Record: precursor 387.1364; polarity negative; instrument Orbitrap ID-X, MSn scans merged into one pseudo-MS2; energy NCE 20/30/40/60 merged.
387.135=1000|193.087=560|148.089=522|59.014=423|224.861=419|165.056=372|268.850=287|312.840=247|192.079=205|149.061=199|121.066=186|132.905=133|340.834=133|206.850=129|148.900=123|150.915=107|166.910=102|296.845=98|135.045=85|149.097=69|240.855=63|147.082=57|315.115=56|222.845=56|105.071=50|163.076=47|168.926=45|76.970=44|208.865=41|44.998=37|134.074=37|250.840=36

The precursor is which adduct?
[M-H]-
If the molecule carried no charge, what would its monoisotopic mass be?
388.1441
What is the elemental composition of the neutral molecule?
C22H25ClO4
Peak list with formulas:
193.087 C11H13O3-, 192.079 C11H12O3-, 149.097 C10H13O-, 149.061 C9H9O2-, 148.089 C10H12O-, 135.045 C8H7O2-, 121.066 C8H9O-, 59.014 C2H3O2-
Product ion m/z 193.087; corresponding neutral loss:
C11H11ClO
What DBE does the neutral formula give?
10
What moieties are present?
carboxylic acid; benzene ring; aryl chloride
Report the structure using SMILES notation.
C1c2cc(Cl)cc(COc3ccc(CCC(=O)O)c(C)c3C)c2OC1(C)C
